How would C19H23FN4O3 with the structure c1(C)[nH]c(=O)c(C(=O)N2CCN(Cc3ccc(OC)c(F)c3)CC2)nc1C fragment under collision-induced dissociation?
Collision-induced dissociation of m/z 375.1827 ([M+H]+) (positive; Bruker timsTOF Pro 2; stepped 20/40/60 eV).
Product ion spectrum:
77.0394=5; 105.0339=4 = C7H5O+; 139.0560=100 = C8H8FO+; 235.1197=5; 375.1834=16 = C19H24FN4O3+
CCS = 190.8
